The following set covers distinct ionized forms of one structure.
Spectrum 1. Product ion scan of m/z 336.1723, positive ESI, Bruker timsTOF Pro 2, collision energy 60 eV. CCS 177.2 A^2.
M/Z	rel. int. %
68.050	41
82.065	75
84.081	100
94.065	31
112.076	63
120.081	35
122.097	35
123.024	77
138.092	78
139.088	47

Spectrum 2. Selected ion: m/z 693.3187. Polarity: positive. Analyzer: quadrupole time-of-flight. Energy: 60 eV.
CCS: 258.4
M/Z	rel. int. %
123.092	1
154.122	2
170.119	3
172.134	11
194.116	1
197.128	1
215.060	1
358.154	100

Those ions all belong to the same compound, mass 335.1650 from 336.1723 as [M+H]+, 335.1647 from 693.3187 as [2M+Na]+.
Formula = C17H22FN3O3
Fragments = from the [M+H]+ precursor, 138.092 C8H12NO+; 112.076 C6H10NO+; 84.081 C5H10N+; 82.065 C5H8N+; 68.050 C4H6N+
Smiles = COCC(O)CN1CCCCC1c1nnc(-c2ccccc2F)o1
